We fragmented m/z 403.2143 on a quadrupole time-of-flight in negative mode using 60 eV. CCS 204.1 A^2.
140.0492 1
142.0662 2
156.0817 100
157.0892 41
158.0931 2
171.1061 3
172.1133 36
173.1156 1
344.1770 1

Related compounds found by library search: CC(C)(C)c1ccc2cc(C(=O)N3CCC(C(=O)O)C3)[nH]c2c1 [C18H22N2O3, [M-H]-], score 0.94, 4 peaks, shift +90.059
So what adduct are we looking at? [M-H]-
Based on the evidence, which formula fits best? C24H28N4O2
Precursor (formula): C24H27N4O2-
Functional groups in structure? amide; urea; benzene ring; indole
Which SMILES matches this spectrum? CC(NC(=O)c1cc2cc(C(C)(C)C)ccc2[nH]1)c1cccc(N2CCNC2=O)c1
